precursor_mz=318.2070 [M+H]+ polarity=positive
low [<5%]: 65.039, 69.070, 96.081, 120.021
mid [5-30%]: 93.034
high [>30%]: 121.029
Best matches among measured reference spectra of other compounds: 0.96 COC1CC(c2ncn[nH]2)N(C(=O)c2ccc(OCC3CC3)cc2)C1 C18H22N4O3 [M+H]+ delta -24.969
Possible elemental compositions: C19H27NO3 (+2.0 ppm), C17H29F2NS (+2.7 ppm), C14H28ClN5O (+4.7 ppm), C12H24FN7O2 (+6.8 ppm), C17H26F3NO (+9.7 ppm); 13 CHNOPSFCl formulas within 10 ppm
Which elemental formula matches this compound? C19H27NO3
Which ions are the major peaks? 121.029 C7H5O2+; 93.034 C6H5O+
Enter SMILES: COCC1CCN(C(=O)c2cccc(OCC=C(C)C)c2)CC1
Instrument: Bruker timsTOF Pro 2
Which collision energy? 40 eV
Collision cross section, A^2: 185.2
